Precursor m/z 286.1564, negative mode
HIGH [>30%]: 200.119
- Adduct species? [M-H]-
- Formula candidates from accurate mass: C16H21N3O2 (+1.0 ppm), C11H22ClN7 (+4.0 ppm), C14H26NO3P (-4.7 ppm), C10H23F2N3O4 (-6.9 ppm); 14 CHNOPSFCl formulas within 10 ppm
- Formula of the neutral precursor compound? C16H21N3O2
- Fragment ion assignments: 200.119 C12H14N3-
- What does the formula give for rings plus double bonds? 8
- Predicted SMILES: Cc1cc(C)c(-c2cc(NC(=O)C(C)(C)O)[nH]n2)cc1C
- What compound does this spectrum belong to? 2-hydroxy-2-methyl-N-[3-(2,4,5-trimethylphenyl)-1H-pyrazol-5-yl]propanamide
- Instrument: Bruker timsTOF Pro 2
- Energy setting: 40 eV
- Collision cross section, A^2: 179.5
